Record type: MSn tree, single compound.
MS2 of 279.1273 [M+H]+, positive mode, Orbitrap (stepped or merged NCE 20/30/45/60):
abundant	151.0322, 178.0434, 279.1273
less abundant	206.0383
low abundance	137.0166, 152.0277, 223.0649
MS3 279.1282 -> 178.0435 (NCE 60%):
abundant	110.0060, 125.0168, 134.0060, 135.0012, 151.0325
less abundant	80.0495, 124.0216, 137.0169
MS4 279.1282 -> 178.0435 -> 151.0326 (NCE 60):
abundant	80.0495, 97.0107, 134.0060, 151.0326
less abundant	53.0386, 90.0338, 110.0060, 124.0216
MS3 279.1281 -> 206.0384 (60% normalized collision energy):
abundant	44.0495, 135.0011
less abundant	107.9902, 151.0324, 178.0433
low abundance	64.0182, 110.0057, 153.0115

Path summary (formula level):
C13H19N4OS+ -(C5H11NO)-> C8H8N3S+ -(CHN)-> C7H7N2S+
C13H19N4OS+ -(C4H11N)-> C9H8N3OS+
formula: C13H18N4OS
smiles: CC(Nc1ncnc2ccsc12)C(=O)NC(C)(C)C
